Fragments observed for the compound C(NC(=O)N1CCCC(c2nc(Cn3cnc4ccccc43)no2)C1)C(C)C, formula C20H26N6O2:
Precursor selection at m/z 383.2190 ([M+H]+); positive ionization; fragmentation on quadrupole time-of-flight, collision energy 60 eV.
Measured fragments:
ProductMz    abundance    annotation
--------------------------------------
77.039       0.05         C6H5+
84.081       0.05         C5H10N+
104.050      0.16
118.053      0.04         C7H6N2+
119.061      0.12         C7H7N2+
131.061      1.00         C8H7N2+
135.092      0.04         C8H11N2+
146.072      0.06         C8H8N3+
157.064      0.03
158.072      0.18
173.083      0.04         C9H9N4+
174.067      0.06         C9H8N3O+
199.062      0.09         C10H7N4O+
227.093      0.10         C12H11N4O+
241.109      0.04         C13H13N4O+
284.151      0.07         C15H18N5O+
CCS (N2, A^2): 189.9
